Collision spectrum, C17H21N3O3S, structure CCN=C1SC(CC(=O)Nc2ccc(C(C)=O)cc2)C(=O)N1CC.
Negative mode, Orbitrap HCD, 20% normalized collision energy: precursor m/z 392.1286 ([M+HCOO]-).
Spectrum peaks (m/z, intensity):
peaks = [(131.065,100),(214.051,14),(248.039,87),(346.123,69)]
